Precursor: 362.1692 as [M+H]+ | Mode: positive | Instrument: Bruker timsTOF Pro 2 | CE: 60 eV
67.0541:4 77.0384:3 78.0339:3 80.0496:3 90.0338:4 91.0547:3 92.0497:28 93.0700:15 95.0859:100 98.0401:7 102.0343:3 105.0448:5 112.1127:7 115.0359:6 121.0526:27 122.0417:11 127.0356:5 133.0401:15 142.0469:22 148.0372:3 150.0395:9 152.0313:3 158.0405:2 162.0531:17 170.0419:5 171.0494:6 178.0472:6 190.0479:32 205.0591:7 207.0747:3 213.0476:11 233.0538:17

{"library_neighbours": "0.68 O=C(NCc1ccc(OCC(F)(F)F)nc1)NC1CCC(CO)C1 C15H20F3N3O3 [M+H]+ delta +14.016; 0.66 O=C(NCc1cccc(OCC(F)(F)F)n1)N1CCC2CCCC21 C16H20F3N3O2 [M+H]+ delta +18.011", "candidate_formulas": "C16H22F3N3O3 (+1.7 ppm), C9H19F4N9O2 (+5.9 ppm), C11H25F2N5O4S (+6.6 ppm); 67 CHNOPSFCl formulas within 10 ppm", "formula": "C16H22F3N3O3", "precursor_ion": "C16H23F3N3O3+", "fragments": "233.0538 C9H8F3N2O2+; 190.0479 C8H7F3NO+; 162.0531 C7H7F3N+; 133.0401 C7H5N2O+; 121.0526 C7H7NO+; 95.0859 C7H11+; 93.0700 C7H9+; 92.0497 C6H6N+", "groups": "alcohol; urea; pyridine; trifluoromethyl", "smiles": "O=C(NCc1ccnc(OCC(F)(F)F)c1)NC1CCCCC1CO", "name": "3-[2-(hydroxymethyl)cyclohexyl]-1-{[2-(2,2,2-trifluoroethoxy)pyridin-4-yl]methyl}urea"}
